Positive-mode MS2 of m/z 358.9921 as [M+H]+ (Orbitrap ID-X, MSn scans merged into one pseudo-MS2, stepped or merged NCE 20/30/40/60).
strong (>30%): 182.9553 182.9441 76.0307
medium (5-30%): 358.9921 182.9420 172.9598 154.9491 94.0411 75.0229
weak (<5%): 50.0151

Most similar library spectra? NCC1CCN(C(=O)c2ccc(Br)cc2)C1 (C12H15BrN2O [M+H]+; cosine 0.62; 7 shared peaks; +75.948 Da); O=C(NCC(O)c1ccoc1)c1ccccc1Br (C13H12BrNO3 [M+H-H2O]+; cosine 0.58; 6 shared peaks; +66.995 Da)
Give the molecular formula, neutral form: C17H11BrO4
Fragment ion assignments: 182.9441 C7H4BrO+, 172.9598 C6H6BrO+, 94.0411 C6H6O+, 76.0307 C6H4+, 75.0229 C6H3+
What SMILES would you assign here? Cc1cc(=O)oc2ccc(OC(=O)c3ccccc3Br)cc12
